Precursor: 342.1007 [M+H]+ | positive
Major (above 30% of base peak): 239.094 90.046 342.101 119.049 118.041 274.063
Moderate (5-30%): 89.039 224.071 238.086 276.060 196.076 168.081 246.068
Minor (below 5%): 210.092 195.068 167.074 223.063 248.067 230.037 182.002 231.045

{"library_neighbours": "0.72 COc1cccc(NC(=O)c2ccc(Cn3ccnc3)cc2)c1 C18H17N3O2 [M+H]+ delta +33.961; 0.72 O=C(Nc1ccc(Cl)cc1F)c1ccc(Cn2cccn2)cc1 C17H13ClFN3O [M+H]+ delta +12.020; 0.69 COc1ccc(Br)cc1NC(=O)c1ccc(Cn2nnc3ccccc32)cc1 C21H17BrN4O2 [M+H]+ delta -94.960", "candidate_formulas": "C15H19NO6S (+0.3 ppm), C18H16ClN3O2 (+0.9 ppm), C9H20N5O5PS (+3.4 ppm), C16H12F5N3 (-5.0 ppm), C14H20N3O3PS (-8.4 ppm); 77 CHNOPSFCl formulas within 10 ppm", "formula": "C18H16ClN3O2", "fragments": "274.063 C15H13ClNO2+; 224.071 C14H10NO2+; 119.049 C8H7O+; 90.046 C7H6+; 89.039 C7H5+", "rdbe": "12", "smiles": "COc1ccc(Cl)c(NC(=O)c2ccc(Cn3ccnc3)cc2)c1", "instrument": "Bruker timsTOF Pro 2", "collision_energy": "20/40/60 eV combined", "ccs": "193.6"}
